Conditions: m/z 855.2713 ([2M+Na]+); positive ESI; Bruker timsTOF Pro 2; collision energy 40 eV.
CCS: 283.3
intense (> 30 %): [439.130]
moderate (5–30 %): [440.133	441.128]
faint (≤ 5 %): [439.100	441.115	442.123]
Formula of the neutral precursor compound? C21H24N2O5S. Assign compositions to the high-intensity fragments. 439.130 C21H24N2NaO5S+.
